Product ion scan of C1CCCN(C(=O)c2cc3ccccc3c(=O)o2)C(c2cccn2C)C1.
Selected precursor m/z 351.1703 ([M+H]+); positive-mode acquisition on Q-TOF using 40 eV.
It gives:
79.055	5	C6H7+
81.071	8	C6H9+
89.039	14	C7H5+
94.066	66	C6H8N+
108.081	60	C7H10N+
117.034	14	C8H5O+
120.081	9	C8H10N+
121.094	5
134.097	13	C9H12N+
145.029	100	C9H5O2+
162.128	52	C11H16N+
214.123	11	C14H16NO+
CCS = 180.7
